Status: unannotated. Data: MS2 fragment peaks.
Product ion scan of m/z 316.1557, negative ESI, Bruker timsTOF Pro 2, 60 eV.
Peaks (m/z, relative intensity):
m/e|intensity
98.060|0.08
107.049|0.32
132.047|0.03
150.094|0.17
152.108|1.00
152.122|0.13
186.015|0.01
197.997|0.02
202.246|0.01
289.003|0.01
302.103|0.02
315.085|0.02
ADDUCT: [M-H]-
NEUTRAL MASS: 317.1627
PRECURSOR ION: C18H22NO4-
FRAGMENTS: 152.108 C9H14NO-; 150.094 C9H12NO-; 132.047 C8H6NO-; 107.049 C7H7O-; 98.060 C5H8NO-
FORMULA: C18H23NO4
RDBE: 8
GROUPS: carboxylic acid, amide, benzene ring
SMILES: c1(CN(C)C(=O)C2CCC=CCC2)ccc(OCC(=O)O)cc1
